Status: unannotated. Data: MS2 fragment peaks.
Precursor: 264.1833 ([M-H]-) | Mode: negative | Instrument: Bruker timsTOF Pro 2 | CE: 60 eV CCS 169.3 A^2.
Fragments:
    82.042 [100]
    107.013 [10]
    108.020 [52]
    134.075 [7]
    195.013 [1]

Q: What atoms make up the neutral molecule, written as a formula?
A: C13H23N5O
Q: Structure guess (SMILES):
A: CC1CN(C)CCN1C(=O)Nc1ccnn1C(C)C
Q: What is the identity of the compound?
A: 2,4-dimethyl-N-[1-(propan-2-yl)-1H-pyrazol-5-yl]piperazine-1-carboxamide
